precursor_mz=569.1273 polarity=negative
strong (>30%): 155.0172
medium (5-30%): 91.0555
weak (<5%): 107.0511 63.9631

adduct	[2M-H]-
neutral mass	285.0671
formula	C12H15NO5S
fragments	155.0172 C7H7O2S-, 107.0511 C7H7O-, 91.0555 C7H7-
smiles	CC1(O)CN(S(=O)(=O)c2cccc(CC(=O)O)c2)C1
instrument	Bruker timsTOF Pro 2
collision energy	60 eV
ccs	218.9
